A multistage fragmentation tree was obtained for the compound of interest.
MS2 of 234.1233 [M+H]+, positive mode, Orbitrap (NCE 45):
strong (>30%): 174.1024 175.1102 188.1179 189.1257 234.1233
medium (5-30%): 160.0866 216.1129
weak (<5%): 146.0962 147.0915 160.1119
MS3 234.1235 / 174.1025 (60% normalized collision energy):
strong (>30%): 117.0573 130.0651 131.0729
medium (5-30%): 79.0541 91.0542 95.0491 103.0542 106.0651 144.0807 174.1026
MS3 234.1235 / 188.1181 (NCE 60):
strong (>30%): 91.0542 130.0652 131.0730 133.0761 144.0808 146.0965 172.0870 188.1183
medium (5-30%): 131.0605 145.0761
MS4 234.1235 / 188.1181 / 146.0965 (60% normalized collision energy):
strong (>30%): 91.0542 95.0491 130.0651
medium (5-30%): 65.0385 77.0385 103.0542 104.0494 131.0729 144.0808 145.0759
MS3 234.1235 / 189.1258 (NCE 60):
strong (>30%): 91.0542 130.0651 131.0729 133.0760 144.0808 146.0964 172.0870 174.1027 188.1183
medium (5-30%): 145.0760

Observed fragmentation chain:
C12H16N3O2+, minus C2H4O2 gives C10H12N3+
C12H16N3O2+, minus CH2O2 gives C11H14N3+, minus CH2N2 gives C10H12N+
C12H16N3O2+, minus CHO2 gives C11H15N3+
{"formula": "C12H15N3O2", "smiles": "Cc1nc2c(c(C)nn2C)c(C)c1CC(=O)O", "name": "2-{tetramethyl-1H-pyrazolo[3,4-b]pyridin-5-yl}acetic acid"}
